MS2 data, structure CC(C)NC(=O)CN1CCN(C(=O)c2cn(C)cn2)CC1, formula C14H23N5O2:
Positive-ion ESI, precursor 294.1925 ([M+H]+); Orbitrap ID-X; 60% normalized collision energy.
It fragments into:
m=99.0921;h=4 m=108.0561;h=14 m=109.0401;h=8 m=127.0507;h=100 m=152.0826;h=17 m=178.0986;h=2
